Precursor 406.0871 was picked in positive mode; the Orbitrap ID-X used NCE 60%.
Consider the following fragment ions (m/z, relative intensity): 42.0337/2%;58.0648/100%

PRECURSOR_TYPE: [M+H]+. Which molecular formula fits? C17H20BrN5O2. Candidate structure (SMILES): c1(C(C)(C)NC(=O)c2cc3ccc(Br)cc3[nH]2)noc(CN(C)C)n1.
